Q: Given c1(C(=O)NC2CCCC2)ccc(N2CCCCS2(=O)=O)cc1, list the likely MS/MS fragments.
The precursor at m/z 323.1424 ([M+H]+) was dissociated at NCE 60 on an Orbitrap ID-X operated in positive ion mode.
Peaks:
55.0542	5	C4H7+
69.0697	12	C5H9+
93.0571	2	C6H7N+
96.0443	2	C5H6NO+
105.0573	3	C7H7N+
106.0650	100	C7H8N+
118.0651	5	C8H8N+
119.0728	5	C8H9N+
120.0443	4	C7H6NO+
120.0806	2	C8H10N+
132.0443	12	C8H6NO+
146.0963	6	C10H12N+
148.1119	33	C10H14N+
149.0708	26	C8H9N2O+
174.0914	14	C11H12NO+
190.0862	3
191.1178	4	C11H15N2O+
237.0692	2	C11H13N2O2S+
238.0532	78	C11H12NO3S+
255.0796	10	C11H15N2O3S+
